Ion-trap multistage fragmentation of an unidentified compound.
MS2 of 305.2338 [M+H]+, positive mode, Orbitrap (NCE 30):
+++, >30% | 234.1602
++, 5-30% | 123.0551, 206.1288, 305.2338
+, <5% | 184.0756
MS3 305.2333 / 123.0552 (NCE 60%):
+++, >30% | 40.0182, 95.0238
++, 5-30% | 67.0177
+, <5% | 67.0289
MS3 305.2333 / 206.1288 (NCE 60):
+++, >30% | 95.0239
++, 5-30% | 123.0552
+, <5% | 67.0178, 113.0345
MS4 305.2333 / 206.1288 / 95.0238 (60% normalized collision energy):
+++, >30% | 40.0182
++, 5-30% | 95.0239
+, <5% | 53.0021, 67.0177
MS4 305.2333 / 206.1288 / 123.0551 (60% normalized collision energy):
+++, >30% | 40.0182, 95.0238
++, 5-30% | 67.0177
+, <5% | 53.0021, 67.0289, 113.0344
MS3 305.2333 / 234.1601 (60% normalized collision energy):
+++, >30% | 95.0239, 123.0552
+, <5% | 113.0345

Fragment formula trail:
C17H29N4O+, minus C11H22N2 gives C6H7N2O+
C17H29N4O+, minus C6H13N gives C11H16N3O+, minus C7H13N gives C4H3N2O+
C17H29N4O+, minus C6H13N gives C11H16N3O+, minus C5H9N gives C6H7N2O+
C17H29N4O+, minus C4H9N gives C13H20N3O+
Question: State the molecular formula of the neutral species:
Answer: C17H28N4O
Question: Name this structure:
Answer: 1-(1-ETHYL-1H-PYRAZOLE-5-CARBONYL)-2-[2-(PYRROLIDIN-1-YL)ETHYL]PIPERIDINE
Question: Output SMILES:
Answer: N1(CCC2CCCCN2C(=O)c2ccnn2CC)CCCC1
